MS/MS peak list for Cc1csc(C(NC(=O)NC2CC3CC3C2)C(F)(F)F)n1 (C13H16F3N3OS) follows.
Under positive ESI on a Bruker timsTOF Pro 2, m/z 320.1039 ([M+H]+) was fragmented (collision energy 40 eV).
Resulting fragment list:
TALL (> 30 %): 180.0096 [C6H5F3NS+]. MEDIUM (5–30 %): 197.0363 [C6H8F3N2S+]. SHORT (≤ 5 %): 81.0706 [C6H9+] 136.0375 223.0154 [C7H6F3N2OS+].
Collision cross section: 167.3
